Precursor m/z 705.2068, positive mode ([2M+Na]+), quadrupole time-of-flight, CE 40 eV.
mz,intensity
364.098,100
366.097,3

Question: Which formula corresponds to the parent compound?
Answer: C19H19NO3S
Question: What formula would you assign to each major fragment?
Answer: 364.098 C19H19NNaO3S+
